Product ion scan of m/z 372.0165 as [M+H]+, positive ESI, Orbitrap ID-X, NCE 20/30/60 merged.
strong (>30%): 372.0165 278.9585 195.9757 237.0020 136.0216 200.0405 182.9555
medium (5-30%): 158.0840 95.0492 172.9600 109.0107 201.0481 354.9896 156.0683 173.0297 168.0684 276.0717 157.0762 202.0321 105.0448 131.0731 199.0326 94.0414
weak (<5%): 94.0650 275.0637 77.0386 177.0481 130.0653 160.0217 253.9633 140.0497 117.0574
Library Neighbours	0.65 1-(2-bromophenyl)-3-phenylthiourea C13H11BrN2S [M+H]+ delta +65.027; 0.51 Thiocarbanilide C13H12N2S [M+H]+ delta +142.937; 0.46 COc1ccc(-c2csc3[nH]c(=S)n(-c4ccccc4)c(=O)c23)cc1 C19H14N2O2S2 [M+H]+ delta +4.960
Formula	C17H14BrN3S
Precursor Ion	C17H15BrN3S+
Fragments	354.9896 C17H12BrN2S+; 278.9585 C11H8BrN2S+; 237.0020 C10H10BrN2+; 201.0481 C11H9N2S+; 200.0405 C11H8N2S+; 158.0840 C10H10N2+; 156.0683 C10H8N2+; 136.0216 C7H6NS+
Smiles	Cc1c(C(=S)Nc2ccccc2)cnn1-c1ccc(Br)cc1
